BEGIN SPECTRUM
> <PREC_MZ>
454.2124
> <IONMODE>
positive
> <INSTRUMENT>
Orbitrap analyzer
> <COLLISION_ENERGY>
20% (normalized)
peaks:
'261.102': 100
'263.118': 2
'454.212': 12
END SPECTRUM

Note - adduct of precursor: [M+H]+. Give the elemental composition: C28H27N3O3. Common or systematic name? SIS3 free base. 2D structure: c1cccc(-c2c(C=CC(=O)N3CCc4cc(OC)c(OC)cc4C3)c3cccnc3n2C)c1.
